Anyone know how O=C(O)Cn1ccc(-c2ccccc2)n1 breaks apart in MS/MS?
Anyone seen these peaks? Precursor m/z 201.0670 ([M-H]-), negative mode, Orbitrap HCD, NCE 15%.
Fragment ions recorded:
high, over 30%: 155.0609 [C10H7N2-]; 157.0765 [C10H9N2-]; 201.0662 [C11H9N2O2-] | mid, 5 to 30%: 143.0609 [C9H7N2-]; 173.0713 [C10H9N2O-] | low, up to 5%: 54.0346; 79.0297 [C4H3N2-]; 199.0505
